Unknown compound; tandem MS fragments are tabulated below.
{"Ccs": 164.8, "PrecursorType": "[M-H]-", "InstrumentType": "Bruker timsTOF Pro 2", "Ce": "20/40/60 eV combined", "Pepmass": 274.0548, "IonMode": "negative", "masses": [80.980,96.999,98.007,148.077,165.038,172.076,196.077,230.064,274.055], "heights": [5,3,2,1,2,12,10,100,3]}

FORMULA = C14H13NO3S
SMILES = Cc1ccc(C)c(C(=O)Nc2cc(C(=O)O)cs2)c1
